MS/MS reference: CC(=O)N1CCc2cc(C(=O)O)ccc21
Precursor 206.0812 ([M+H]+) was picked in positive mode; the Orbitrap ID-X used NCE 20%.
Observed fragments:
120.081:43 146.060:4 160.076:4 162.091:14 164.071:26 188.071:5 206.081:100
